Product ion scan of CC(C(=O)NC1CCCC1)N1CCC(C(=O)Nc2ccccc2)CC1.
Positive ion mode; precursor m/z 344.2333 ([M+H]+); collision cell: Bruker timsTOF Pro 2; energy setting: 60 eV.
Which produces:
msms:
  77.0395: 14
  79.0547: 8
  81.0706: 15
  82.0669: 12
  92.0499: 28
  94.0656: 17
  108.0812: 7
  109.0890: 14
  110.0971: 100
  118.0656: 5
  120.0448: 40
  120.0815: 24
  138.0921: 90
  144.0813: 5
  188.1077: 41
  231.1501: 26
